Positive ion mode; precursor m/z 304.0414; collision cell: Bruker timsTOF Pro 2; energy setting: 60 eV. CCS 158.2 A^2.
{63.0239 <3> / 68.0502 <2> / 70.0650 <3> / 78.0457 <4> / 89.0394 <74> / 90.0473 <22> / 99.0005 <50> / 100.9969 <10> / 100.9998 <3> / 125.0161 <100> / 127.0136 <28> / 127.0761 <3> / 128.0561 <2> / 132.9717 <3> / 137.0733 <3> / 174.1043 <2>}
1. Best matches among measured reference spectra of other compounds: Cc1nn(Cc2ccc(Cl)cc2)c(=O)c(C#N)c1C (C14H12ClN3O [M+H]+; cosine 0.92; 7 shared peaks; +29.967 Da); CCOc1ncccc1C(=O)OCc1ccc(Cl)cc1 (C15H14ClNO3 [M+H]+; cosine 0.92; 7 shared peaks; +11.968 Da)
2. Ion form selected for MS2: [M+H]+
3. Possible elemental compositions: C9H15ClFNO5S (-0.7 ppm), C12H14ClNO4S (+3.0 ppm), C8H13ClF2N3O3P (-3.3 ppm), C18H9NO2S (-4.2 ppm); 61 CHNOPSFCl formulas within 10 ppm
4. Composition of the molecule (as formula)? C12H14ClNO4S
5. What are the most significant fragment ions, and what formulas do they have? 125.0161 C7H6Cl+; 90.0473 C7H6+; 89.0394 C7H5+
6. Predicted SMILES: C=CCN(CC(=O)O)S(=O)(=O)c1cc(Cl)ccc1C
